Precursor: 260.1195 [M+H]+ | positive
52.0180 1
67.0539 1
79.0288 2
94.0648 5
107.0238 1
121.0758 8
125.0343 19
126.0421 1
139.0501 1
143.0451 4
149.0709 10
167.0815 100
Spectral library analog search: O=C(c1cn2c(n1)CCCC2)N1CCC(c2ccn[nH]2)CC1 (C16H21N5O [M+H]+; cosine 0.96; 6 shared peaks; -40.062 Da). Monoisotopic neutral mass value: 259.1121. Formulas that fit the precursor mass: C14H14FN3O (+0.5 ppm), C6H16ClF2N7 (-0.6 ppm), C17H13N3 (+4.9 ppm); 6 CHNOPSFCl formulas within 5 ppm. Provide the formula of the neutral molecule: C14H14FN3O. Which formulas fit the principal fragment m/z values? 149.0709 C8H9N2O+, 121.0758 C7H9N2+, 94.0648 C6H8N+. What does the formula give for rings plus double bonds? 9. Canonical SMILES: O=C(Nc1ccccc1F)c1cn2c(n1)CCCC2. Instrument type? Orbitrap ID-X. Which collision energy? NCE 60%.
